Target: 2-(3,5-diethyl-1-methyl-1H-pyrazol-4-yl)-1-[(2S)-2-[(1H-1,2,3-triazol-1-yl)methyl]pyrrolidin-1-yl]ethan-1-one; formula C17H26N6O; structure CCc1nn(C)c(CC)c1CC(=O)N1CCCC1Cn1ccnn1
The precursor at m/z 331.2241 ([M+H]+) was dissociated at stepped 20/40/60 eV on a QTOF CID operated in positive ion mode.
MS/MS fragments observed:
m/z (Th)	Intensity
151.1236	999
262.1917	769
331.2245	246
123.0921	123
179.1182	94
136.0996	65
84.0813	47
135.0919	38
